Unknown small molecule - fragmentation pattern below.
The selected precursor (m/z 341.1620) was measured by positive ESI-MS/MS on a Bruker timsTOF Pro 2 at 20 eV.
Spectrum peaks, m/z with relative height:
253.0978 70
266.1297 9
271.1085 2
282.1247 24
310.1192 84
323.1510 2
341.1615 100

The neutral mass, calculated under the [M+H]+ assumption, is 341.1620 - 1.0073 = 340.1547 Da.
10 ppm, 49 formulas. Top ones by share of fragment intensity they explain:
C12H26Cl2N6O +0.6 ppm, 100%
C11H20N10OS +1.5 ppm, 100%
C18H20N4O3 +3.5 ppm, 100%
C10H24N6O5S +5.4 ppm, 100%
C13H21ClN8O +6.0 ppm, 100%
Tie-break: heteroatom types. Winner C18H20N4O3 (+3.5 ppm, RDBE 11); runner-up C12H26Cl2N6O needs more element kinds.
Identify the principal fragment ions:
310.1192 C17H16N3O3+, loss of methylamine (CH5N)
282.1247 C16H16N3O2+, loss of C2H5NO
266.1297 C16H16N3O+, loss of C2H5NO2
253.0978 C15H13N2O2+, loss of C3H8N2O
Substructures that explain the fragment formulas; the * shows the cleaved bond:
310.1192 *C(=O)CNC(=O)c1cccc(NC(=O)Cc2ccc(C)nc2)c1
282.1247 *CNC(=O)c1cccc(NC(=O)Cc2ccc(C)nc2)c1
253.0978 *C(=O)c1cccc(NC(=O)Cc2ccc(C)nc2)c1
What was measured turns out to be CNC(=O)CNC(=O)c1cccc(NC(=O)Cc2ccc(C)nc2)c1, i.e. C18H20N4O3.
